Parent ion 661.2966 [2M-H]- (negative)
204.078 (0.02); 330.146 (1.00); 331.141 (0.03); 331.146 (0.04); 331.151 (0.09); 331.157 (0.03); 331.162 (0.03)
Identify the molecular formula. C17H21N3O4
Elemental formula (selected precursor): C34H41N6O8-
Annotated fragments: 330.146 C17H20N3O4-
Q: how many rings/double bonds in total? 9
Translate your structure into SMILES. COC1CC(N(C)C(=O)c2cnc3c(c2)NC(=O)CO3)C12CCC2
Instrument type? Bruker timsTOF Pro 2
Which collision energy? 40 eV
CCS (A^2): 255.3
